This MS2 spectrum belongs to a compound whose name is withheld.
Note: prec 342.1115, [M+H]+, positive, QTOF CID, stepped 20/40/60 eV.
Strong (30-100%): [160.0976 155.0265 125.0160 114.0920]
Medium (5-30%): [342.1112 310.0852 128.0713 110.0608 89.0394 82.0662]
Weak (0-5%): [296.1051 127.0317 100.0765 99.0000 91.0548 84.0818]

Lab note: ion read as [M+H]+, so M = 342.1115 - 1.0073 = 341.1042 Da.
Mass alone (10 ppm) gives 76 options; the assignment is C16H20ClNO5, error +3.6 ppm, RDBE 7.
Subformula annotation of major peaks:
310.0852 C15H17ClNO4+, loss of methanol (CH4O)
160.0976 C7H14NO3+, loss of C9H7ClO2
155.0265 C8H8ClO+, loss of C8H13NO4
128.0713 C6H10NO2+, loss of C10H11ClO3
125.0160 C7H6Cl+, loss of C9H15NO5; chlorobenzyl
114.0920 C6H12NO+, loss of C10H9ClO4
82.0662 C5H8N+, loss of C11H13ClO5
Fragmentation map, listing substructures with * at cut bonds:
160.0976 *N1CCCC1(COC)C(=O)O
155.0265 *Cc1c(Cl)cccc1OC
128.0713 *CC1(C(=O)O)CCCN1*
125.0160 *Cc1c(*)cccc1Cl
Identity: 1-[2-(2-chloro-6-methoxyphenyl)acetyl]-2-(methoxymethyl)pyrrolidine-2-carboxylic acid, C16H20ClNO5, structure COCC1(C(=O)O)CCCN1C(=O)Cc1c(Cl)cccc1OC.
